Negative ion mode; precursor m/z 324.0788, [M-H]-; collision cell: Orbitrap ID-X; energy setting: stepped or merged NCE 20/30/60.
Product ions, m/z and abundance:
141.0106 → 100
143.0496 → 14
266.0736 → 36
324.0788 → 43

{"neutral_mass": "325.0870", "formula": "C19H16ClNO2", "fragments": "266.0736 C17H13ClN-; 141.0106 C7H6ClO-", "smiles": "Cc1cc(Cl)ccc1OCC(=O)Nc1ccc2ccccc2c1"}
